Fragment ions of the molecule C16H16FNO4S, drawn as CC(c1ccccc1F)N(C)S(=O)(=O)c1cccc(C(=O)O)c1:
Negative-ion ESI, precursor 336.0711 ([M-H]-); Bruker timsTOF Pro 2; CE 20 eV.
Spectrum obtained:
STRONG (> 30 %):
170.0280, 216.0502, 292.0820, 336.0722
WEAK (≤ 5 %):
93.9970, 141.0011
Ion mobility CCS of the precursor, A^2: 173.6
